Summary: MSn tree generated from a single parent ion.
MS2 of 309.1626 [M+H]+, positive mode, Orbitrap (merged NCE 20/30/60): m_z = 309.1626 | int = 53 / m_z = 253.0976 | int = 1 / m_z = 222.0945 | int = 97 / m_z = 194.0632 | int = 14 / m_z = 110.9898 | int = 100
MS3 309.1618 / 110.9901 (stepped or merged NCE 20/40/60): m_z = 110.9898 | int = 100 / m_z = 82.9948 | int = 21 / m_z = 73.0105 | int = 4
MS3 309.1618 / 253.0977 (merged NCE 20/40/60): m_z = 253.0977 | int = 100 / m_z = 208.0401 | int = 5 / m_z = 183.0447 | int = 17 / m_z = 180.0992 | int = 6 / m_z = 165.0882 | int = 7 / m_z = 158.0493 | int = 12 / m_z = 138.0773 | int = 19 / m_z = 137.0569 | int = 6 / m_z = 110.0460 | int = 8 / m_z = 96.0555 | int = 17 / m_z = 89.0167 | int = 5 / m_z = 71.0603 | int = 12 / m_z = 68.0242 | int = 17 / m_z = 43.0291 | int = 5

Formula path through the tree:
C16H25N2O2S+, minus C11H22N2O gives C5H3OS+
C16H25N2O2S+, minus CH12S gives C15H13N2O2+
Identify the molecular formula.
C16H24N2O2S
State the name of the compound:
4-{2-[1-(THIOPHENE-3-CARBONYL)PIPERIDIN-2-YL]ETHYL}MORPHOLINE
Propose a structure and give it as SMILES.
C1CCCC(CCN2CCOCC2)N1C(=O)c1ccsc1
